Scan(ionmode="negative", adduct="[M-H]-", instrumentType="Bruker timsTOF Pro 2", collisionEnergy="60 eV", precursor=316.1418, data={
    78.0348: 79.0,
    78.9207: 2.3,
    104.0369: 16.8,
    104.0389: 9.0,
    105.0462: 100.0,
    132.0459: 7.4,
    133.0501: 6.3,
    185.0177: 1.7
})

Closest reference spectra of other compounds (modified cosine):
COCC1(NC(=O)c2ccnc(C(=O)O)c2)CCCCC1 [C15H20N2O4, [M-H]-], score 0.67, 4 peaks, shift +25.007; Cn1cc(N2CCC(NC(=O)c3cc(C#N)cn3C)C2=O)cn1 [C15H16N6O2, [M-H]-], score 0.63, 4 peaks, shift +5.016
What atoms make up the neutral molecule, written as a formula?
C15H19N5O3
Q: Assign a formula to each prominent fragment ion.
133.0501 C6H5N4-, 104.0369 C3H6NO3-
Report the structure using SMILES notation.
c12nnn(C)c1nccc2C(=O)N(CC(=O)O)C1CCCCC1
